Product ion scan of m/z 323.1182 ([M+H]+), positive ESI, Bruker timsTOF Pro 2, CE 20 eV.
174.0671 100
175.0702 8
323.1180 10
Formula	C14H18N4O3S
Fragments	174.0671 C9H8N3O+
Rdbe	8
Smiles	CC1CN(C(=O)c2c[nH]cc2-c2cnn(C)c2)CCS1(=O)=O
